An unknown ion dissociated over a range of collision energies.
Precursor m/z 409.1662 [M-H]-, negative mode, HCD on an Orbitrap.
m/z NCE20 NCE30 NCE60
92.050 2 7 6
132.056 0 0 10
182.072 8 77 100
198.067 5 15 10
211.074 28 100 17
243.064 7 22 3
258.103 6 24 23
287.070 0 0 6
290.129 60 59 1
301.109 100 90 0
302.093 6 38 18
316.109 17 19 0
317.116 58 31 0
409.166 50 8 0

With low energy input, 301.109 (C18H13N4O-) is the prominent product ion; with high energy input, 182.072 (C11H8N3-) is.
Q: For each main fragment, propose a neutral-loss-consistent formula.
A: 317.116 C19H15N3O2-, 316.109 C19H14N3O2-, 302.093 C18H12N3O2-, 301.109 C18H13N4O-, 290.129 C18H16N3O-, 258.103 C17H12N3-, 211.074 C12H9N3O-, 198.067 C11H8N3O-
Q: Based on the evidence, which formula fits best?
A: C25H22N4O2
Q: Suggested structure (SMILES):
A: c1ccc2nc3n(c2c1)C(c1ccccc1OC)C(C(=O)Nc1ccccc1)=C(C)N3
Q: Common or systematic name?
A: 4-(2-methoxyphenyl)-2-methyl-N-phenyl-1,4-dihydropyrimido[1,2-a]benzimidazole-3-carboxamide
